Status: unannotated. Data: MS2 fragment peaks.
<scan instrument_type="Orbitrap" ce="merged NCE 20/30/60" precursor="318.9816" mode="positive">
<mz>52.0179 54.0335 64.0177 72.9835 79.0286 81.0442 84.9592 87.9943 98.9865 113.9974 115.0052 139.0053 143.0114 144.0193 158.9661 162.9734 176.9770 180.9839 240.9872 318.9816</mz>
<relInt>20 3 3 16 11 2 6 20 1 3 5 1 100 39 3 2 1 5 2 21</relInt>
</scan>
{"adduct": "[M+H]+", "formula": "C10H8Cl2N4O2S", "groups": "sulfonamide, benzene ring, aryl chloride", "smiles": "O=S(=O)(NNc1ccc(Cl)nn1)c1ccc(Cl)cc1"}
